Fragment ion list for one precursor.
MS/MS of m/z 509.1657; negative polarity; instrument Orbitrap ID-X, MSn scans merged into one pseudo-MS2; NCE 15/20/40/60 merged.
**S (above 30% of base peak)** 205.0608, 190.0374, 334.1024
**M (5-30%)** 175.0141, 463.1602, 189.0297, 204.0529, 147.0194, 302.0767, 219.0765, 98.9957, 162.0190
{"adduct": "[M+HCOO]-", "formula": "C24H24N4O6", "class": "Organic acids and derivatives / Carboxylic acids and derivatives", "smiles": "COC(=O)C(Cc1c[nH]c2ccccc12)NC(=O)Cn1cnc2cc(OC)c(OC)cc2c1=O"}
